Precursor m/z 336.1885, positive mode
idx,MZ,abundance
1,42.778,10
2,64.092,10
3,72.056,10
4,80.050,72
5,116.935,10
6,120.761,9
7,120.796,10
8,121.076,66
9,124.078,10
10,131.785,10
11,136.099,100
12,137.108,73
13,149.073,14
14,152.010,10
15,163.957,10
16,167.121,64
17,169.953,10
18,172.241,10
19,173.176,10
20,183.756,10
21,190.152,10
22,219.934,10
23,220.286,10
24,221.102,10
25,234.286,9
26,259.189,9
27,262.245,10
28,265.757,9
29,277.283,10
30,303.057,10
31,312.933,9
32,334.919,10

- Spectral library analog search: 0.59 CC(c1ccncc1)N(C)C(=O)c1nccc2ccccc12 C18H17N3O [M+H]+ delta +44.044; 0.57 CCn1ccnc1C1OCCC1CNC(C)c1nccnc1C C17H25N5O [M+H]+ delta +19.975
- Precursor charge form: [M+H]+
- Neutral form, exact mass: 335.1809
- Which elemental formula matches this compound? C18H23F2N3O
- Detected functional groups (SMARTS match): secondary amine, benzene ring, pyrazole, aryl fluoride
- Propose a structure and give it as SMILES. CCn1cc(C2OCCC2CNC(C)c2ccc(F)cc2F)cn1
- MS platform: Bruker timsTOF Pro 2
- Which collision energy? 20/40/60 eV combined
- CCS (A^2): 226.9
